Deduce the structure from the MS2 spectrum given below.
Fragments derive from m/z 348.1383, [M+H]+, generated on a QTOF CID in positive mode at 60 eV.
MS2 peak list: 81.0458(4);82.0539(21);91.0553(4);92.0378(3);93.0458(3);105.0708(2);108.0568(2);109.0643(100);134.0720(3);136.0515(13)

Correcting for [M+H]+, the parent compound comes out at 348.1383 - 1.0073 = 347.1310 Da.
Of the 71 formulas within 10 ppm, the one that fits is C17H21N3O3S (+1.9 ppm, RDBE 9).
So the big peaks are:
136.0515 C6H6N3O+, loss of C11H16O2S
134.0720 C7H8N3+, loss of C10H14O3S
93.0458 C5H5N2+, loss of C12H17NO3S
92.0378 C5H4N2+, loss of C12H18NO3S
91.0553 C7H7+, loss of C10H15N3O3S; benzyl/tropylium
Structural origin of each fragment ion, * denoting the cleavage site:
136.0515 *Nc1cccnc1NC(*)=O
91.0553 *Cc1ccc(*)cc1
Candidate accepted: CC(=O)Nc1ncccc1NS(=O)(=O)c1ccc(CC(C)C)cc1, C17H21N3O3S.
